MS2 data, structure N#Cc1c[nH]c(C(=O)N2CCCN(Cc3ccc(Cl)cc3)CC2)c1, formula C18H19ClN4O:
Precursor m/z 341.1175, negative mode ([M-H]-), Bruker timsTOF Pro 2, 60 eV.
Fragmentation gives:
90.0229 100
91.0309 96
104.0384 44
160.0507 29
118.0174 17
117.0461 16
146.0364 8
148.0523 4
Collision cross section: 184.8
